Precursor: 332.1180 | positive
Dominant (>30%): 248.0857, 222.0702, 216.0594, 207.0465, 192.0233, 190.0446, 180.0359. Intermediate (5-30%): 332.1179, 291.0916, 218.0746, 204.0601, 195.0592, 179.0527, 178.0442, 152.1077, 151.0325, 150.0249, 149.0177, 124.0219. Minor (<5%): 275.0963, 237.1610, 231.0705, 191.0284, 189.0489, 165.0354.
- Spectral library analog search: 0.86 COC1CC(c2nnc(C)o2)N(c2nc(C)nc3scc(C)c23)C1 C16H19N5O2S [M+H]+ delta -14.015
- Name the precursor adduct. [M+H]+
- Which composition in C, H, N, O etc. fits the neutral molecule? C15H17N5O2S
- RDBE: 10
- Canonical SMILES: n1nc(C2CC(OC)CN2c2ncnc3sc(C)cc23)oc1C
- MS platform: Bruker timsTOF Pro 2
- Which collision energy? 40 eV
- CCS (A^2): 178.7
